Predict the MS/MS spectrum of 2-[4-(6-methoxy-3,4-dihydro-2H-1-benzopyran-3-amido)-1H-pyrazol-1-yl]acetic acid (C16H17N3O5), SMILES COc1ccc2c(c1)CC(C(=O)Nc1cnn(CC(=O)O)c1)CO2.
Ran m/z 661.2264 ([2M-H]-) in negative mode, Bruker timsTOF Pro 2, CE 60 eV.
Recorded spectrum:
MZ 177.056 rel 999 label C10H9O3-
MZ 271.097 rel 601
MZ 162.032 rel 303 label C7H4N3O2-
MZ 148.053 rel 153 label C7H6N3O-
MZ 244.087 rel 99
MZ 286.119 rel 89 label C15H16N3O3-
MZ 259.109 rel 63
MZ 96.055 rel 58 label C4H6N3-
MZ 237.069 rel 56 label C14H9N2O2-
Collision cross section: 255.3
